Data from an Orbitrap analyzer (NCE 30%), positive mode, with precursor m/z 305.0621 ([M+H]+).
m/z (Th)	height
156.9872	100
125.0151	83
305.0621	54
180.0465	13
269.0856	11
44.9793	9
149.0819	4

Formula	C14H13ClN4S
Smiles	Cc1cc(C)n2c(SCc3ccccc3Cl)nnc2n1
